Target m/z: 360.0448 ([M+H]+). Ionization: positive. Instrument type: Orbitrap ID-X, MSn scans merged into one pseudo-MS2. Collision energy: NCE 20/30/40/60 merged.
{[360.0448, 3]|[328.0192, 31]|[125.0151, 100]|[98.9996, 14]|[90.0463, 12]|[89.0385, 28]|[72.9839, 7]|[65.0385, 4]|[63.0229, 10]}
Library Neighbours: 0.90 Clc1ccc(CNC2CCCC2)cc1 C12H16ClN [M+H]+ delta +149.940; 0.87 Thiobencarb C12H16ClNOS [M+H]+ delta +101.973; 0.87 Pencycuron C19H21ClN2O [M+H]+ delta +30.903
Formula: C18H14ClNO3S
Fragments: 328.0192 C17H11ClNO2S+; 125.0151 C7H6Cl+; 89.0385 C7H5+
Neutral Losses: CH4O (methanol) to 328.0192
Diagnostic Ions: 125.0151 = chlorobenzyl
Smiles: COC(=O)C1C(=O)c2ccccc2N=C1SCc1ccccc1Cl
Name: methyl 2-{[(2-chlorophenyl)methyl]sulfanyl}-4-oxo-1,4-dihydroquinoline-3-carboxylate
